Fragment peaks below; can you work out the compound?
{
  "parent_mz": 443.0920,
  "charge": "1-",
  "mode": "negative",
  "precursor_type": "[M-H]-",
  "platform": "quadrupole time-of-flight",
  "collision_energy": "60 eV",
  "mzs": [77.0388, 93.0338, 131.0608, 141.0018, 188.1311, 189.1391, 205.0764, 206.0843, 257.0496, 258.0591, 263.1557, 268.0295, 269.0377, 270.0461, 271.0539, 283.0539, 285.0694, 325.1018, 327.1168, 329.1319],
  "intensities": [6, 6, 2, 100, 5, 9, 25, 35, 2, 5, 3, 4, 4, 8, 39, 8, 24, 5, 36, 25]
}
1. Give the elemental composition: C19H22F2N2O4S2
2. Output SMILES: c1ccc(S(=O)(=O)Nc2cccc3c2CN(CCCC)C3)c(S(=O)(=O)C(F)F)c1
